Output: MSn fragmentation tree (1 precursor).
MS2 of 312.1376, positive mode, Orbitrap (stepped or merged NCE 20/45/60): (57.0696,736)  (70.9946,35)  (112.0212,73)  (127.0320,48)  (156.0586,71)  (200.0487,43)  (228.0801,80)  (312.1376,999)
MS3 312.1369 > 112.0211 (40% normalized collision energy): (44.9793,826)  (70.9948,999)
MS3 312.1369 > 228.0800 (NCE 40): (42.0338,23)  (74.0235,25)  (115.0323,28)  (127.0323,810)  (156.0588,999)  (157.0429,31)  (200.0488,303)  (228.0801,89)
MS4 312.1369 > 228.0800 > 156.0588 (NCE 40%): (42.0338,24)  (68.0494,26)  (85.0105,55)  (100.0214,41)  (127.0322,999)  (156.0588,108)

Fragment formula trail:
C14H22N3O3S+ -(C9H16N2O3)-> C5H6NS+
C14H22N3O3S+ -(C5H8O)-> C9H14N3O2S+ -(C3H4O2)-> C6H10N3S+
By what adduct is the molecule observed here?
[M+H]+
Elemental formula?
C14H21N3O3S
Annotated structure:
CCOC(=O)N1CCc2nc(NC(=O)C(C)(C)C)sc2C1
